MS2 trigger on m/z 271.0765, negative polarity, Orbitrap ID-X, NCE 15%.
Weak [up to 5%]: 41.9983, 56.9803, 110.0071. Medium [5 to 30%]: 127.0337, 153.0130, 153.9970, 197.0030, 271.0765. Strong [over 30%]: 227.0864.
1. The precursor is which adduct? [M-H]-
2. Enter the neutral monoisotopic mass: 272.0831
3. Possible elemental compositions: C12H12N6S (-2.3 ppm), C11H16N2O4S (+2.6 ppm), C14H13ClN4 (+3.3 ppm); 21 CHNOPSFCl formulas within 5 ppm
4. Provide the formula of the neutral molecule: C11H16N2O4S
5. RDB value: 5
6. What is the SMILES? CC(C)(C)OC(=O)NCCc1nc(C(=O)O)cs1
